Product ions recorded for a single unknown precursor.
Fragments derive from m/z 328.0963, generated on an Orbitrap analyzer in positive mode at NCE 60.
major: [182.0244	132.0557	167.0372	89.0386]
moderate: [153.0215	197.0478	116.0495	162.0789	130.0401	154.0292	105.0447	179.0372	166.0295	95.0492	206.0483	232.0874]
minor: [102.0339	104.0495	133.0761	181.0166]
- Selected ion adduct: [M+H]+
- Empirical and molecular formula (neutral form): C16H14ClN5O
- Structural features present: amide, aniline nitrogen, benzene ring, aryl chloride
- Translate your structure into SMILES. CN(C)c1c(Cl)cccc1NC(=O)c1nnc2ccccc2n1
